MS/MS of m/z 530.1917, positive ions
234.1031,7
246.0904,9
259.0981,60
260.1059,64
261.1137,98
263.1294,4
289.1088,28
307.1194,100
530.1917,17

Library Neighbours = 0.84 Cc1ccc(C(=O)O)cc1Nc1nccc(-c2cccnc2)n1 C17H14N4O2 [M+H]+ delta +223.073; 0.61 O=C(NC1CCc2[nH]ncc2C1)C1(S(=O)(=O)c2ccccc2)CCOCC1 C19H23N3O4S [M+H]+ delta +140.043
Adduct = [M+H]+
Neutral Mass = 529.1838
Candidate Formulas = C28H22F3N7O (+1.2 ppm), C16H32ClN9O7S (+1.9 ppm), C19H37Cl2N7O2S2 (+3.2 ppm); 214 CHNOPSFCl formulas within 5 ppm
Formula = C28H22F3N7O
Precursor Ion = C28H23F3N7O+
Groups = amide; aniline nitrogen; benzene ring; pyridine; imidazole; pyrimidine; trifluoromethyl
Smiles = Cc1cn(-c2cc(NC(=O)c3ccc(C)c(Nc4nccc(-c5cccnc5)n4)c3)cc(C(F)(F)F)c2)cn1
Name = Nilotinib
Instrument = Orbitrap ID-X
Collision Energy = NCE 20/30/60 merged
